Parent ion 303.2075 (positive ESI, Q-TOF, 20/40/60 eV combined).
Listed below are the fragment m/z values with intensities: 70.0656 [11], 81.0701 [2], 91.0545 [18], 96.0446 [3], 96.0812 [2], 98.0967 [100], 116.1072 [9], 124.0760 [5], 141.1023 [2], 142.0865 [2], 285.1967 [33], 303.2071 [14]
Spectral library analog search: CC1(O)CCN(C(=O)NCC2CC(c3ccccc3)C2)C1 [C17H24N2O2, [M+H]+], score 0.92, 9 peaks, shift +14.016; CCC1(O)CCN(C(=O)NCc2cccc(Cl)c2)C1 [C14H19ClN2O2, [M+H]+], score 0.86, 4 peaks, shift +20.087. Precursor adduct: [M+H]+. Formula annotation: C18H26N2O2. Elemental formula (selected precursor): C18H27N2O2+. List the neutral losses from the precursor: H2O (water) to 285.1967. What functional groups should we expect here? alcohol; urea; benzene ring; piperidine. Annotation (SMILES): CC1(O)CCCN(C(=O)NCC2(c3ccccc3)CCC2)C1.
